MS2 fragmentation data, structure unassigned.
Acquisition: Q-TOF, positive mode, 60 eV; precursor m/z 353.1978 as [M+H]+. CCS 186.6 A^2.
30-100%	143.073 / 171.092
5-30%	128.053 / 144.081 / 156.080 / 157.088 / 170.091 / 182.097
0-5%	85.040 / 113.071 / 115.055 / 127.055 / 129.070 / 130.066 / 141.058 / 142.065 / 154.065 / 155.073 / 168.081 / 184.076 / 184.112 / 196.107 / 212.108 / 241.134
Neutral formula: C20H24N4O2
Record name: (3S,4S)-4-[(1-ethyl-1H-pyrazol-4-yl)oxy]-N-[(2-methylquinolin-6-yl)methyl]oxolan-3-amine
Output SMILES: O(c1cnn(CC)c1)C1COCC1NCc1ccc2nc(C)ccc2c1
